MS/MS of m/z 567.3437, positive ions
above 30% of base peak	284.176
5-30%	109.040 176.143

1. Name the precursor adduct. [2M+H]+
2. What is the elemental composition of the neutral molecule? C17H21N3O
3. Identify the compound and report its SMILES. O=C(c1cn[nH]c1C)N1CCCC(c2ccccc2)CC1
4. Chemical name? 1-(5-methyl-1H-pyrazole-4-carbonyl)-4-phenylazepane
5. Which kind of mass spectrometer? Bruker timsTOF Pro 2
6. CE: stepped 20/40/60 eV
7. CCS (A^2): 238.9
